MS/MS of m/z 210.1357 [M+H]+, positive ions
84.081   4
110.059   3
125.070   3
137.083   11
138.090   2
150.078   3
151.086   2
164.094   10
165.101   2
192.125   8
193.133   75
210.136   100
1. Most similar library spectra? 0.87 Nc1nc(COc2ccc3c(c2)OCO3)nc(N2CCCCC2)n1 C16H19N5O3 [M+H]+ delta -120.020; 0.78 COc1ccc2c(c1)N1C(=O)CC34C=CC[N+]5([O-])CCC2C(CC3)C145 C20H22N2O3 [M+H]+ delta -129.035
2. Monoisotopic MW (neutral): 209.1277
3. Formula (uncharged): C9H15N5O
4. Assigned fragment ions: 193.133 C9H15N5+, 192.125 C9H14N5+, 164.094 C7H10N5+, 137.083 C6H9N4+, 84.081 C5H10N+
5. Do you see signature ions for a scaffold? 84.081 = tetrahydropyridinium (piperidine type)
6. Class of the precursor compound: Amines
7. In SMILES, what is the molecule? C1CCN(c2cc(N)n(O)c(=N)n2)CC1
8. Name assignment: minoxidil
9. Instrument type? Orbitrap ID-X
10. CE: NCE 20
